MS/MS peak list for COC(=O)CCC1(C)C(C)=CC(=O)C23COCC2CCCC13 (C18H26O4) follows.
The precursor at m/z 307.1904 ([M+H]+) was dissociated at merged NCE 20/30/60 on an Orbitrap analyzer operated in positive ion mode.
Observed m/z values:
69.070 215
145.101 204
157.101 198
170.109 195
183.117 251
185.132 575
187.148 263
197.132 171
209.133 259
215.143 999
227.143 778
229.159 168
257.154 308
259.169 201
277.180 369
307.190 369
